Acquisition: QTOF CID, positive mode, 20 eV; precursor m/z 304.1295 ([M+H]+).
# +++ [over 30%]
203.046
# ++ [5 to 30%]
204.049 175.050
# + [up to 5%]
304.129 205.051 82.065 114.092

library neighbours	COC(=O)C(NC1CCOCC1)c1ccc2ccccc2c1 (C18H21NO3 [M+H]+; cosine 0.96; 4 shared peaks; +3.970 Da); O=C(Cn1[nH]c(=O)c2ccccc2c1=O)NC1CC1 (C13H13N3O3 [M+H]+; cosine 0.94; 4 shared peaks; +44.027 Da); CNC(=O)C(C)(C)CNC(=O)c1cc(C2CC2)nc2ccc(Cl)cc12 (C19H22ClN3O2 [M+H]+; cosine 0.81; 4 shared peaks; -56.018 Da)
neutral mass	303.1219
candidate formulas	C15H17N3O4 (+1.0 ppm), C10H17F4N3O3 (+5.3 ppm), C9H22ClN3O6 (+8.3 ppm); 37 CHNOPSFCl formulas within 10 ppm
formula	C15H17N3O4
smiles	O=C(Cn1[nH]c(=O)c2ccccc2c1=O)NCC1CCOC1
